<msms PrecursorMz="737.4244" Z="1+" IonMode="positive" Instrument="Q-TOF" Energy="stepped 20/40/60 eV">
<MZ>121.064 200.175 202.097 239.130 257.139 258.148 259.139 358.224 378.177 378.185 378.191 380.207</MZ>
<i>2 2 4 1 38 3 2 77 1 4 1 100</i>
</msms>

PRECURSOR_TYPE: [2M+Na]+. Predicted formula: C19H27N5O2. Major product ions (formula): 257.139 C14H17N4O+, 202.097 C11H12N3O+. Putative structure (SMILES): CCN(CC)C(=O)CN1CCN(C(=O)c2n[nH]c3ccc(C)cc23)CC1.
